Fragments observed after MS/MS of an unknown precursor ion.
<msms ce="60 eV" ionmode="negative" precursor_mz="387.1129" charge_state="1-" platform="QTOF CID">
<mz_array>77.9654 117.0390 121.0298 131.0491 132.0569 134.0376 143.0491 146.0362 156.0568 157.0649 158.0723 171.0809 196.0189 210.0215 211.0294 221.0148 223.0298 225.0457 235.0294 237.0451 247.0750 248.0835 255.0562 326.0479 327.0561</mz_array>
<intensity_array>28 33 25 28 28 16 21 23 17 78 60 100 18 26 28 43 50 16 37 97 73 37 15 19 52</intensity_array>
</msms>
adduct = [M-H]-
formula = C18H20N4O4S
smiles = COc1ccc(C2CN(c3nc4cc(S(N)(=O)=O)ccc4[nH]3)CCO2)cc1
name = 2-[2-(4-methoxyphenyl)morpholin-4-yl]-1H-1,3-benzodiazole-5-sulfonamide
